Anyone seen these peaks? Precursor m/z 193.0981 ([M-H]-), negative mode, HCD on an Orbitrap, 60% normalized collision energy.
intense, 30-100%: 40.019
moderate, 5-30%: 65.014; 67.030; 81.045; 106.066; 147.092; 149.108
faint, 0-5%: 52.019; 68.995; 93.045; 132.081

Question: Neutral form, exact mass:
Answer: 194.1055
Question: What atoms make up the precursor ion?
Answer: C10H13N2O2-
Question: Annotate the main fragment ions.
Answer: 81.045 C4H5N2-; 67.030 C3H3N2-; 65.014 C3HN2-
Question: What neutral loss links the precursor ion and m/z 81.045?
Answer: C6H8O2
Question: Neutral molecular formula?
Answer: C10H14N2O2
Question: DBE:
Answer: 5
Question: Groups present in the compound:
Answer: carboxylic acid; pyrazole
Question: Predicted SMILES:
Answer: O=C(O)c1cc(C2CCCCC2)[nH]n1
Question: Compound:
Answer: 3-cyclohexyl-1H-pyrazole-5-carboxylic acid
